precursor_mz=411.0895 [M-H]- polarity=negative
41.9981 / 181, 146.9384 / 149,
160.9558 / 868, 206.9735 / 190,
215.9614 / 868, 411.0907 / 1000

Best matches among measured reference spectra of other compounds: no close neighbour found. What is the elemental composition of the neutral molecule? C19H22Cl2N2O4. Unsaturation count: 9. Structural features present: amide; tertiary amine; benzene ring; morpholine; furan; aryl chloride. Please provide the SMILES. CCOc1c(Cl)cc(C(=O)NCC(c2ccco2)N2CCOCC2)cc1Cl. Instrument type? Orbitrap ID-X. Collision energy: NCE 20/45/60 merged.
